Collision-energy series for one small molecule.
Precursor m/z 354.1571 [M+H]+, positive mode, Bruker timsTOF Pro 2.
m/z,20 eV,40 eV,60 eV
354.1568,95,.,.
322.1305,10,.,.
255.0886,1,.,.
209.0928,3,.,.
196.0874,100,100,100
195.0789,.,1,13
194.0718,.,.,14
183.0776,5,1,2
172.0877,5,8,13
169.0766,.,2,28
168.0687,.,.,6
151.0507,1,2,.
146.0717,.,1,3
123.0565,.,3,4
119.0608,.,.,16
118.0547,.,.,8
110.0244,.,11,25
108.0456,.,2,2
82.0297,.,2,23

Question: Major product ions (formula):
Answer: 196.0874 C12H10N3+, 194.0718 C12H8N3+, 172.0877 C10H10N3+, 169.0766 C11H9N2+, 119.0608 C7H7N2+, 110.0244 C5H4NO2+, 82.0297 C4H4NO+
Question: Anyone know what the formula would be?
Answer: C18H19N5O3
Question: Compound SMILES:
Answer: COC1CC(c2nc(-c3cccnc3)c[nH]2)N(C(=O)c2ocnc2C)C1
